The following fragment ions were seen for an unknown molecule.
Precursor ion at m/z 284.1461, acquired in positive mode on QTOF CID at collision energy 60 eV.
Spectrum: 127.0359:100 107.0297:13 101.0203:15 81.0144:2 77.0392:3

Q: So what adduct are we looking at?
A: [M+H]+
Q: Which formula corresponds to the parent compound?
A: C15H19F2NO2
Q: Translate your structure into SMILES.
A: Fc1ccc(CN2CCC(CCC(=O)O)CC2)c(F)c1
Q: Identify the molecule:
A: 3-{1-[(2,4-difluorophenyl)methyl]piperidin-4-yl}propanoic acid
